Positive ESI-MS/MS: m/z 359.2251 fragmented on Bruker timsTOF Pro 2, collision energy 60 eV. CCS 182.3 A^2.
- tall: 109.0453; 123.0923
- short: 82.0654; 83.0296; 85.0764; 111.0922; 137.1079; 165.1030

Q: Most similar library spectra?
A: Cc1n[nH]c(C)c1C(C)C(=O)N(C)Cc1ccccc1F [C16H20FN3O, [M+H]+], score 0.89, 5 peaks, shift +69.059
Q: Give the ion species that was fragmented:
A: [M+H]+
Q: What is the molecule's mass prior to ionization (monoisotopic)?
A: 358.2169
Q: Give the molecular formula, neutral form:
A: C20H27FN4O
Q: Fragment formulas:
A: 109.0453 C7H6F+
Q: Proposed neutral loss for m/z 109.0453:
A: C13H22N4O
Q: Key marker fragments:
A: 109.0453 = fluorobenzyl
Q: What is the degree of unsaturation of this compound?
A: 9
Q: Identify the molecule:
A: 1-{4-[(2-fluorophenyl)methyl]piperazin-1-yl}-3-(1,3,5-trimethyl-1H-pyrazol-4-yl)propan-1-one
Q: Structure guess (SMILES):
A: Cc1nn(C)c(C)c1CCC(=O)N1CCN(Cc2ccccc2F)CC1
